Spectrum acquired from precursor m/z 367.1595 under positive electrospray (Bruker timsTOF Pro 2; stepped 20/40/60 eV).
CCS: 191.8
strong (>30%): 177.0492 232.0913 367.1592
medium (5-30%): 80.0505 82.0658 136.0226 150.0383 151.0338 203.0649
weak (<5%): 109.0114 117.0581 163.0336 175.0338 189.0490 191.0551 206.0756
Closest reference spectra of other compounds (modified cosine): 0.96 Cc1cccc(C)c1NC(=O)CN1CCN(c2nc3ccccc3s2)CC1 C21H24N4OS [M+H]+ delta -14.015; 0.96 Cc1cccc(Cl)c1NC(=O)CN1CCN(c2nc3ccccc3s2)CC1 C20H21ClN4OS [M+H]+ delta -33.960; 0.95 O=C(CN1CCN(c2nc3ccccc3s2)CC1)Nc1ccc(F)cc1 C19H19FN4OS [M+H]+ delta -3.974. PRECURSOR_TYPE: [M+H]+. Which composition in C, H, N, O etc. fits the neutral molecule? C20H22N4OS. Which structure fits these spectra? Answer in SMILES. Cc1ccccc1NC(=O)CN1CCN(c2nc3ccccc3s2)CC1. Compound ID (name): 2-[4-(1,3-benzothiazol-2-yl)piperazin-1-yl]-N-(2-methylphenyl)acetamide.
